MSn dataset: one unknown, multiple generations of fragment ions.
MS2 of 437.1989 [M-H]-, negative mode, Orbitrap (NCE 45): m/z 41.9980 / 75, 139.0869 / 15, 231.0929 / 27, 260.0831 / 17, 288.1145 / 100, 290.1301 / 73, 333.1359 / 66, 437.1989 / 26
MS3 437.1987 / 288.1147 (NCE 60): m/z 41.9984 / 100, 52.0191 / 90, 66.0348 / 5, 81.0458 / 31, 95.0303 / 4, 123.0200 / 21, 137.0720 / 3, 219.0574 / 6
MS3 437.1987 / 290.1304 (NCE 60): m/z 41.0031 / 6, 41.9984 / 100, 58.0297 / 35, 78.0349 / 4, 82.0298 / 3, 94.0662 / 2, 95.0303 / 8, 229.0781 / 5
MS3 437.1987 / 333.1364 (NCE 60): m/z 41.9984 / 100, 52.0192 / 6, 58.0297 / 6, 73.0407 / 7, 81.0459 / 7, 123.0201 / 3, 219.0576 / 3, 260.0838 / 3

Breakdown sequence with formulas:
C24H26FN4O3-, minus C6H10FNO2 gives C18H16N3O-
C24H26FN4O3-, minus C8H8 gives C16H18FN4O3-
Candidate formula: C24H27FN4O3
SMILES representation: O=C(CN1CCC2(CC1)NC(=O)N(Cc1ccc(F)cc1)C2=O)NCCc1ccccc1
